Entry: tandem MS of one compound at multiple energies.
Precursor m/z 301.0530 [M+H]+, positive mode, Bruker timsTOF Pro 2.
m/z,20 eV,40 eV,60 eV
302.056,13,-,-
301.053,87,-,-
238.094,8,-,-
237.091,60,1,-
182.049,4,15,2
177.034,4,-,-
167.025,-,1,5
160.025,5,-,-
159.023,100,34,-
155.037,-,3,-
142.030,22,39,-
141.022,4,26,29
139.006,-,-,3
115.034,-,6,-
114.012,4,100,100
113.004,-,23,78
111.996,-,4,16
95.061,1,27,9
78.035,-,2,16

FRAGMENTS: 159.023 C5H7N2O2S+; 95.061 C5H7N2+; 78.035 C5H4N+
FORMULA: C11H13ClN4O2S
SMILES: Cc1nc(S(=O)(=O)N(C)c2ccc(Cl)cn2)cn1C
NAME: N-(5-chloropyridin-2-yl)-N,1,2-trimethyl-1H-imidazole-4-sulfonamide
